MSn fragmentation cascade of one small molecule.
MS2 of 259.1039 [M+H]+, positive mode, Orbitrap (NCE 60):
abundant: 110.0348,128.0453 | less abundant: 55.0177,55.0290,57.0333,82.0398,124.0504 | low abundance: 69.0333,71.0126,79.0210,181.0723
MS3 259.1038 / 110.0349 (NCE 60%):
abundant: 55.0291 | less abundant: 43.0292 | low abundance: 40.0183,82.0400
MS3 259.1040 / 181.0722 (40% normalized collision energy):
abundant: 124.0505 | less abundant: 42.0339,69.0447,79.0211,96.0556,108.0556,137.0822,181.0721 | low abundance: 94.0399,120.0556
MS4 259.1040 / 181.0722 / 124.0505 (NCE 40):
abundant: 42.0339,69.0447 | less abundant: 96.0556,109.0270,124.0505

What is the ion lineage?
C9H15N4O5+, minus C5H11NO4 gives C4H4N3O+
C9H15N4O5+, minus C2H6O3 gives C7H9N4O2+, minus C2H3NO gives C5H6N3O+
Formula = C9H14N4O5
Np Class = Carbohydrates / Nucleosides
Smiles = NC(=O)c1ncn(C2OC(CO)C(O)C2O)c1N
Name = Acadesine
Reported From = Neurospora crassa
